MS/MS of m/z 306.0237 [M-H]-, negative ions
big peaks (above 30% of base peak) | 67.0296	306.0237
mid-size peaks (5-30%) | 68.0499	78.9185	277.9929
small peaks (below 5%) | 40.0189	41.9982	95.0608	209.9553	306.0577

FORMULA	C13H14BrN3O
PRECURSOR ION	C13H13BrN3O-
NEUTRAL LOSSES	C2H4 (ethylene) to 277.9929
SMILES	CCn1nccc1C(=O)Nc1ccc(Br)c(C)c1
INSTRUMENT	Orbitrap ID-X, MSn scans merged into one pseudo-MS2
COLLISION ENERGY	stepped or merged NCE 20/40/45/60
